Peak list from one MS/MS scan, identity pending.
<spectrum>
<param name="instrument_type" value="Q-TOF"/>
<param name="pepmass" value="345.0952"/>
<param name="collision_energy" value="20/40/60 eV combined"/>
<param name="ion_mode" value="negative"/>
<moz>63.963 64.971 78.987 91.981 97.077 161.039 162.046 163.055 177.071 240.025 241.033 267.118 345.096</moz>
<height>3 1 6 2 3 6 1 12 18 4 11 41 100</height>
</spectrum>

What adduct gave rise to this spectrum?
[M-H]-
Give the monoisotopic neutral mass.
346.1021
For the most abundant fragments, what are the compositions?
267.118 C13H19N2O2S-, 177.071 C6H13N2O2S-, 163.055 C5H11N2O2S-
Which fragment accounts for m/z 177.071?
C6H13N2O2S-
Which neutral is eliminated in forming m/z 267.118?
CH2O2S
What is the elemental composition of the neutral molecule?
C14H22N2O4S2
Translate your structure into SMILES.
Cc1ccccc1CS(=O)(=O)NC1CCCN(S(C)(=O)=O)C1
